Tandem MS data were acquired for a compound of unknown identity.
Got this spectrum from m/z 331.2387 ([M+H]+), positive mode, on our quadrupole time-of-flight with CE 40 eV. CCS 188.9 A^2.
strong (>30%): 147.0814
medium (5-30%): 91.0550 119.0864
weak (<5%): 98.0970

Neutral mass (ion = [M+H]+): 331.2387 - 1.0073 = 330.2314 Da.
formula_candidates=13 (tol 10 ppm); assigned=C20H30N2O2; error=+2.1 ppm; rdbe=7
Fragment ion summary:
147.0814 C10H11O+, loss of C10H20N2O
119.0864 C9H11+, loss of C11H20N2O2
91.0550 C7H7+, loss of C13H24N2O2; benzyl/tropylium
Candidate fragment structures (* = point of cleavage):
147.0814 *C(=O)c1ccc(C(C)C)cc1
119.0864 *c1ccc(C(C)C)cc1
In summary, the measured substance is CC(C)C(=O)NCC1CCCN(C(=O)c2ccc(C(C)C)cc2)C1, of composition C20H30N2O2.
A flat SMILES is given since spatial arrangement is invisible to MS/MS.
